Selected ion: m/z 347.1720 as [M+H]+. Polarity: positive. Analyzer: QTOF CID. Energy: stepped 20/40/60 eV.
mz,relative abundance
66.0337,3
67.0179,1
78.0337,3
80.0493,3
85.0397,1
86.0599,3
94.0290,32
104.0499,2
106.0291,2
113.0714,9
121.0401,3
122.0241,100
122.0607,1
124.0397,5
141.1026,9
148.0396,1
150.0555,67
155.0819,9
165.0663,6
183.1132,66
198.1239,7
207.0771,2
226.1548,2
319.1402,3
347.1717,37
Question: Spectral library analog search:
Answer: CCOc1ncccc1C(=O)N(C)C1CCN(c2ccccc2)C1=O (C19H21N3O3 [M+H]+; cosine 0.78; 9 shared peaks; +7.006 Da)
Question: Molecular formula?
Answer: C17H22N4O4
Question: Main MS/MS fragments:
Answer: 183.1132 C9H15N2O2+; 150.0555 C8H8NO2+; 122.0241 C6H4NO2+
Question: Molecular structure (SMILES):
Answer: CCOc1ncccc1C(=O)N1CCOC(c2nnc(C(C)C)o2)C1
